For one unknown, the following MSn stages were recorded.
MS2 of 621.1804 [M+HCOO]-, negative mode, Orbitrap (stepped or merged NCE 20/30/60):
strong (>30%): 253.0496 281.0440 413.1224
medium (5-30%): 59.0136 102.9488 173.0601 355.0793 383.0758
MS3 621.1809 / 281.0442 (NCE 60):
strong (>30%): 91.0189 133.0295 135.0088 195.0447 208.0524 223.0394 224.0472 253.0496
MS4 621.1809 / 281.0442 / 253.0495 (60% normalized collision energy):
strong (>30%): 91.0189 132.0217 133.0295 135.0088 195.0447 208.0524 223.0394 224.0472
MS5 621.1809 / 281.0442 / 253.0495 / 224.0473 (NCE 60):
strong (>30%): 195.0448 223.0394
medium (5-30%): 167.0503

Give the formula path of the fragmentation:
C29H33O15-, minus C13H24O10 gives C16H9O5-, minus CO gives C15H9O4-, minus CHO gives C14H8O3-
1. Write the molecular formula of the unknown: C28H32O13
2. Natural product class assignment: Shikimates and Phenylpropanoids / Lignans
3. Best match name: (-)-beta-Peltatin-5-o-beta-D-glucopyranoside
4. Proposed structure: COc1cc(C2c3cc4c(c(OC5OC(CO)C(O)C(O)C5O)c3CC3COC(=O)C32)OCO4)cc(OC)c1OC
5. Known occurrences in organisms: Podophyllum peltatum
